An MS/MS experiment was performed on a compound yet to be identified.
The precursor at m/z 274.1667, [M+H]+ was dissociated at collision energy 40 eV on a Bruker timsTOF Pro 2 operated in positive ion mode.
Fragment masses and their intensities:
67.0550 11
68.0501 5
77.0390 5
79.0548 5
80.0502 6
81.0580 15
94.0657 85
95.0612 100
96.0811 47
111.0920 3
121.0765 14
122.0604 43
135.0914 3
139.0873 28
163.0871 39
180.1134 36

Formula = C14H19N5O
Groups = amide, pyrazole, pyrimidine
Name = 2-methyl-4-(propan-2-yl)-N-[1-(1H-pyrazol-4-yl)ethyl]pyrimidine-5-carboxamide
Smiles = c1[nH]ncc1C(C)NC(=O)c1cnc(C)nc1C(C)C
